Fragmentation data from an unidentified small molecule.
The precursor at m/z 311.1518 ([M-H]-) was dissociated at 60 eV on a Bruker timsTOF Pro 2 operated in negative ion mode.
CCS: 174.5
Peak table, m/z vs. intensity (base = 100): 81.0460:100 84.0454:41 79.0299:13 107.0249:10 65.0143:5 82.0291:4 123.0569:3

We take [M-H]-, so the intact neutral weighs 311.1518 + 1.0073 = 312.1591 Da.
Formula: C17H20N4O2, +1.4 ppm, RDBE 10 (one of 30 candidates at 10 ppm).
Subformula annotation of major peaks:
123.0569 C6H7N2O-, loss of C11H12N2O
107.0249 C5H3N2O-, loss of C12H16N2O
84.0454 C4H6NO-, loss of C13H13N3O
82.0291 C4H4NO-, loss of C13H15N3O
81.0460 C4H5N2-, loss of C13H14N2O2
79.0299 C4H3N2-, loss of C13H16N2O2
65.0143 C3HN2-, loss of C14H18N2O2
Fragment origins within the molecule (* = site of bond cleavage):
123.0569 *NC(*)CN1CCCC1=O
107.0249 *C(=O)Cc1ccn[nH]1
84.0454 *N1CCCC1=O
82.0291 *N1CCCC1=O
Pretty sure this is N-[2-(2-oxopyrrolidin-1-yl)-1-phenylethyl]-2-(1H-pyrazol-5-yl)acetamide, C17H20N4O2, SMILES O=C(Cc1ccn[nH]1)NC(CN1CCCC1=O)c1ccccc1.
